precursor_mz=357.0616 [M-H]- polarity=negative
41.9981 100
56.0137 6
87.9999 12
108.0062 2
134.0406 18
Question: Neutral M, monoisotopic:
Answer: 358.0689
Question: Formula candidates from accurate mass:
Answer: C14H10F4N4O3 (-0.1 ppm), C14H18F4O2S2 (+1.2 ppm), C13H17F3O6S (-2.6 ppm), C12H20Cl2N2O6 (-2.7 ppm), C19H10N4O4 (-3.7 ppm); 72 CHNOPSFCl formulas within 5 ppm
Question: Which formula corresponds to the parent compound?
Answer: C14H10F4N4O3
Question: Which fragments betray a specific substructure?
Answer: 41.9981 = cyanate
Question: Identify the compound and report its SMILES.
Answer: O=c1onc(Cc2ccc(F)cc2)n1Cc1nc(CC(F)(F)F)no1
Question: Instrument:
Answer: Orbitrap ID-X
Question: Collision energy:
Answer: NCE 60%
